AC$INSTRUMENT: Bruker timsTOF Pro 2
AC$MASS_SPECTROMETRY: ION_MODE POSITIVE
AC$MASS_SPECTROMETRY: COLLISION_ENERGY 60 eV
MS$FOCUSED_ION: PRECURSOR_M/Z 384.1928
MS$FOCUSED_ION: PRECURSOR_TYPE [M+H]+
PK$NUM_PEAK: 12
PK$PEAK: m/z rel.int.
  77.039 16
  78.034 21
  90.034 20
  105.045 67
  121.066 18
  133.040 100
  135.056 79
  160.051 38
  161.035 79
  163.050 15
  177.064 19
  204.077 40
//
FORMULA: C21H25N3O4
SMILES: CCc1ccc(C2COCCN2C(=O)c2cc(C)nc3onc(C(C)C)c23)o1
